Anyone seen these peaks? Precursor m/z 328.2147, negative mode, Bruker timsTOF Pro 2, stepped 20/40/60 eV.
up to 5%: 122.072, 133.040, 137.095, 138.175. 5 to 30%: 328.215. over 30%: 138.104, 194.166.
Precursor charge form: [M-H]-
Candidate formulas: C10H29ClFN9 (+0.4 ppm), C18H27N5O (+1.3 ppm), C17H31NO5 (+5.3 ppm); 11 CHNOPSFCl formulas within 10 ppm
Deduce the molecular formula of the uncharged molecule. C18H27N5O
Neutral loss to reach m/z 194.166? C7H6N2O
Substructures: urea; pyridine; pyrazole
Propose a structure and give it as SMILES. CC(C)(C)c1cc(NC(=O)NCc2cccnc2)n(C(C)(C)C)n1
